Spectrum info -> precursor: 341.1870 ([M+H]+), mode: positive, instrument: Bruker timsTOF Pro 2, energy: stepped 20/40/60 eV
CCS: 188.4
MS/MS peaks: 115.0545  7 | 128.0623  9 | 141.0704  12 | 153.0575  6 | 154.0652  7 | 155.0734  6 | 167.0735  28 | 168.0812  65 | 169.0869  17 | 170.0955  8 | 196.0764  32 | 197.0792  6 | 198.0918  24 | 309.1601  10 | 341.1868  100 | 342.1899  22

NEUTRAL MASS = 340.1787
NEUTRAL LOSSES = CH4O (methanol) to 309.1601
FORMULA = C20H24N2O3
GROUPS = amide; methoxy; benzene ring; pyridine; pyrrolidine
SMILES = Cc1cccc(-c2cncc(C(=O)N3CC(OC)CC3COC)c2)c1
